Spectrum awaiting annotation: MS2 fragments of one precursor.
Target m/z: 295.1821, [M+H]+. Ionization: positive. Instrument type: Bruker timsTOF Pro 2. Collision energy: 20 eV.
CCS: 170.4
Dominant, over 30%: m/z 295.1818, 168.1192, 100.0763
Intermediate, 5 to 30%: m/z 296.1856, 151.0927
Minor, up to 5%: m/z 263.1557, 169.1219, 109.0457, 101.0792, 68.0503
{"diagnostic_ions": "109.0457 = fluorobenzyl", "formula": "C16H23FN2O2", "rdbe": "6", "smiles": "Fc1ccccc1C(C)(C)CNC(=O)C1CC(OC)CN1"}
